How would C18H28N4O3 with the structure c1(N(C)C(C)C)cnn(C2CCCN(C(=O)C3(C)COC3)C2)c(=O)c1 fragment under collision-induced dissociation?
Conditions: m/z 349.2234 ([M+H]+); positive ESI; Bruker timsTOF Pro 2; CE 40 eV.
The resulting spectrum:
69.033 15 C4H5O+
84.081 17 C5H10N+
110.060 9 C6H8NO+
124.112 5 C8H14N+
126.066 13 C5H8N3O+
152.108 100 C9H14NO+
164.104 7
168.114 62 C8H14N3O+
182.118 32 C10H16NO2+
192.113 15 C10H14N3O+
205.157 8
206.130 7 C11H16N3O+
234.161 22 C13H20N3O+
235.119 8 C11H15N4O2+
236.139 19 C12H18N3O2+
266.150 12
277.166 33 C14H21N4O2+
289.203 6 C16H25N4O+
319.213 34 C17H27N4O2+
349.224 33 C18H29N4O3+
